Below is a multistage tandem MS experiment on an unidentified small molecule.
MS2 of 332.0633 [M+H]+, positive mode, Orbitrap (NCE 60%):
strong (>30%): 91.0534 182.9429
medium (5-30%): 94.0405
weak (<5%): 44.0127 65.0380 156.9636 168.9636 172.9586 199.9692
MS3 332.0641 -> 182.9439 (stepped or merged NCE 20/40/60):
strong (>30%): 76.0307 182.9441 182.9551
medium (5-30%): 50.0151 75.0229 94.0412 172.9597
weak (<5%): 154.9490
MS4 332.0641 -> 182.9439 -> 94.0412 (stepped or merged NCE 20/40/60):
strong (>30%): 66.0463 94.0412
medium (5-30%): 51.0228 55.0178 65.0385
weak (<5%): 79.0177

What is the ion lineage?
C17H19BrNO+ -(C10H15N)-> C7H4BrO+
So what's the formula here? C17H18BrNO
Q: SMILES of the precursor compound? c1c(Br)cccc1C(=O)NCCCCc1ccccc1
